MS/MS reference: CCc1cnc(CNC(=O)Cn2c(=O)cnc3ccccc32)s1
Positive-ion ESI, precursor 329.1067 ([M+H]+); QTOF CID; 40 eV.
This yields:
**Big peaks, above 30% of base peak** 131.0609
**Mid-size peaks, 5-30%** 159.0557,126.0376,187.0507
**Small peaks, below 5%** 99.0270,104.0502
